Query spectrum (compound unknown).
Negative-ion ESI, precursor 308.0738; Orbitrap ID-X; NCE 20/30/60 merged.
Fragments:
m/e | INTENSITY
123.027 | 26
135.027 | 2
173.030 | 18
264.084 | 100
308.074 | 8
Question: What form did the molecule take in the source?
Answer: [M-H]-
Question: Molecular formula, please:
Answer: C18H15NO2S
Question: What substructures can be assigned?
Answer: carboxylic acid, thioether, benzene ring, pyridine
Question: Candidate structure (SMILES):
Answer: Cc1ccc(SCc2nc3ccccc3cc2C(=O)O)cc1
